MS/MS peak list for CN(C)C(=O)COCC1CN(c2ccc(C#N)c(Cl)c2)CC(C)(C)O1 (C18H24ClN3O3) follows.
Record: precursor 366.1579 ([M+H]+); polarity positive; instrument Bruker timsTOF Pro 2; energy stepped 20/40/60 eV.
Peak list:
# mass/charge	abundance
86.0611	35
104.0713	26
135.9955	4
142.0870	18
155.0611	65
156.0687	47
163.0063	5
165.0224	15
169.0768	5
177.0221	16
183.0923	3
189.0221	8
191.0380	74
203.0378	16
219.0694	18
245.0849	20
263.0955	10
294.1012	49
348.1484	5
366.1587	100
